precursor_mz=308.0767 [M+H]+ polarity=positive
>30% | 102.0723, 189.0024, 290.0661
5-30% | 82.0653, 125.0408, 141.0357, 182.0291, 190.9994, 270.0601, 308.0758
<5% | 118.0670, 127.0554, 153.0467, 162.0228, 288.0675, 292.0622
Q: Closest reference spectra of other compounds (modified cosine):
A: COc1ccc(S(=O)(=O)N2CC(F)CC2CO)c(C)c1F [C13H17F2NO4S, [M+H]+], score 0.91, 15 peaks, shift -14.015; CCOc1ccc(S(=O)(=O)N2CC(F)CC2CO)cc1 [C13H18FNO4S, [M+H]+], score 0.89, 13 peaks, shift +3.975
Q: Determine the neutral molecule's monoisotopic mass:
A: 307.0690
Q: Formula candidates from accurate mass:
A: C10H9F4N5O2 (+0.6 ppm), C12H15F2NO4S (+1.4 ppm), C10H21Cl2FNO2P (+7.6 ppm); 57 CHNOPSFCl formulas within 10 ppm
Q: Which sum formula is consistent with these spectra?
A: C12H15F2NO4S
Q: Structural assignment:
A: COc1ccc(S(=O)(=O)N2CC(F)CC2CO)cc1F
Q: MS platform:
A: Bruker timsTOF Pro 2
Q: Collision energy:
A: 20 eV
Q: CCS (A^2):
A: 160.3
